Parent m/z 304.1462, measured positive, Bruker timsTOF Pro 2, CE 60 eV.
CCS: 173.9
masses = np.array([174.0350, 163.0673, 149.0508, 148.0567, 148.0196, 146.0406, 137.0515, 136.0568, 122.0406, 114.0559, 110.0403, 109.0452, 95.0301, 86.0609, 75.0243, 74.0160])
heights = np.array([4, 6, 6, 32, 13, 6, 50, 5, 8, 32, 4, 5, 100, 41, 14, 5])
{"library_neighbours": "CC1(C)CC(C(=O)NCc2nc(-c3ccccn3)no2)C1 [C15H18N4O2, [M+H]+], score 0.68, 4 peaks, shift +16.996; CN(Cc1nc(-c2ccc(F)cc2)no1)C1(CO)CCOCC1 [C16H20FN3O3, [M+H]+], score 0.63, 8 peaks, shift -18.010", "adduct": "[M+H]+", "neutral_mass": "303.1383", "formula": "C16H18FN3O2", "precursor_ion": "C16H19FN3O2+", "fragments": "174.0350 C10H5FNO+; 163.0673 C9H8FN2+; 149.0508 C8H6FN2+; 148.0196 C8H3FNO+; 137.0515 C7H6FN2+; 109.0452 C7H6F+; 95.0301 C6H4F+; 86.0609 C4H8NO+", "name": "N-cyclobutyl-3-[3-(4-fluorophenyl)-1,2,4-oxadiazol-5-yl]-N-methylpropanamide", "smiles": "CN(C(=O)CCc1nc(-c2ccc(F)cc2)no1)C1CCC1"}
